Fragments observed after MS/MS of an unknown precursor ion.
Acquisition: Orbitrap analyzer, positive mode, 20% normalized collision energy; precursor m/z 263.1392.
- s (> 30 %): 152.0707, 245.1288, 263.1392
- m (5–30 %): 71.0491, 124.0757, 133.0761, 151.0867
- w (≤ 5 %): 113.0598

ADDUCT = [M+H]+
FORMULA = C14H18N2O3
SMILES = Cc1cc(C)nc(C(=O)NC2CC(CC(=O)O)C2)c1
NAME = 2-[3-(4,6-dimethylpyridine-2-amido)cyclobutyl]acetic acid
